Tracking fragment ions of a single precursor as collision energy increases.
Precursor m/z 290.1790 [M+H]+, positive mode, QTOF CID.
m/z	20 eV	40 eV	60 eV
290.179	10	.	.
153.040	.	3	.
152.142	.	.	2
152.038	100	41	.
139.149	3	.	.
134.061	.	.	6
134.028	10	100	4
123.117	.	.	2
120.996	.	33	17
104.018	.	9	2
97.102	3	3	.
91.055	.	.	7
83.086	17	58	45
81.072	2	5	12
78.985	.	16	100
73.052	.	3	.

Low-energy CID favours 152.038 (C4H10NO3S+), whereas high-energy CID favours 78.985 (CH3O2S+).
{"fragments": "152.038 C4H10NO3S+; 134.028 C4H8NO2S+; 120.996 C3H5O3S+; 83.086 C6H11+; 81.072 C6H9+; 78.985 CH3O2S+", "formula": "C14H27NO3S", "smiles": "CS(=O)(=O)CC(=O)N(C)C1CCC(C(C)(C)C)CC1"}
